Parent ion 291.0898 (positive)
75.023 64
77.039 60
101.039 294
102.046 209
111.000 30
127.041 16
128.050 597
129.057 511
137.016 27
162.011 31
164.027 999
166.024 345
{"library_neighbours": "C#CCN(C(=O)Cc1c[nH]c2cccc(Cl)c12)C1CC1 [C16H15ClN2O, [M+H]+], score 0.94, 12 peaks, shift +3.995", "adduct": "[M+H]+", "formula": "C15H15ClN2O2", "fragments": "164.027 C9H7ClN+, 162.011 C9H5ClN+, 129.057 C9H7N+, 128.050 C9H6N+, 101.039 C8H5+, 77.039 C6H5+", "diagnostic_ions": "77.039 = phenyl", "smiles": "C#CC(COC)NC(=O)Cc1c[nH]c2cccc(Cl)c12", "instrument": "Bruker timsTOF Pro 2", "collision_energy": "60 eV", "ccs": "159.2"}
